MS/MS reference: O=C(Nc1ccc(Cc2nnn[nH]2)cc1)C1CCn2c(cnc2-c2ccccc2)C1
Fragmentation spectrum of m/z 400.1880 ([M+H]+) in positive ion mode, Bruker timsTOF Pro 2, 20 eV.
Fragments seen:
106.066 16 (C7H8N+)
197.108 6 (C13H13N2+)
225.103 25 (C14H13N2O+)
330.161 62 (C21H20N3O+)
331.168 39
356.164 9 (C20H18N7+)
357.171 13
372.183 100
400.189 100 (C22H22N7O+)
